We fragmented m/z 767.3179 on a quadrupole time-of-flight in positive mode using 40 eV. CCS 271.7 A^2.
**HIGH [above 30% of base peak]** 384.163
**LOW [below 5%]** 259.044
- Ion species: [2M+H]+
- Provide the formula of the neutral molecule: C22H25NO3S
- Assign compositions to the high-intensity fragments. 384.163 C22H26NO3S+; 259.044 C14H11O3S+
- Identify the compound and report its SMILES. O=C(c1cccc(CS(=O)(=O)c2ccccc2)c1)N1CCCC1C1CCC1
